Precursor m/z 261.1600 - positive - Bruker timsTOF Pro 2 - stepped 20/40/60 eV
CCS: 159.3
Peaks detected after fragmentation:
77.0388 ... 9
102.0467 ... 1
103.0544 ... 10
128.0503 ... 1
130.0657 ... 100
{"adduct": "[M+H]+", "formula": "C15H20N2O2", "groups": "amide, alcohol, benzene ring, indole", "smiles": "CC(C)C(O)C(=O)N(C)Cc1cccc2[nH]ccc12"}
